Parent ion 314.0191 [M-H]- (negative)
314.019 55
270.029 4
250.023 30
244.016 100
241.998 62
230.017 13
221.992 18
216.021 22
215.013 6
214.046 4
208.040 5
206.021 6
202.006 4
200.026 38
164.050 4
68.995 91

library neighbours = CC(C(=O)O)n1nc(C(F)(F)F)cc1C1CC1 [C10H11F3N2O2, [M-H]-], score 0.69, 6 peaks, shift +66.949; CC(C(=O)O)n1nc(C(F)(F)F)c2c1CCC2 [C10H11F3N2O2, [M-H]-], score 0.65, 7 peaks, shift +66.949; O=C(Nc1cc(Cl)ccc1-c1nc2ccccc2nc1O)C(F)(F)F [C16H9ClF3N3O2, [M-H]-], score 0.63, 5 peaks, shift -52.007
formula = C14H9ClF3NO2
fragments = 250.023 C13H7ClF2N-, 244.016 C13H7ClNO2-, 241.998 C11H4ClF3N-, 200.026 C12H7ClN-, 68.995 CF3-
rdbe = 9
class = Organoheterocyclic compounds / Benzoxazines
smiles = O=C1Nc2ccc(Cl)cc2C(C#CC2CC2)(C(F)(F)F)O1
name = efavirenz
instrument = Orbitrap ID-X, MSn scans merged into one pseudo-MS2
collision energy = stepped or merged NCE 20/30/40/60
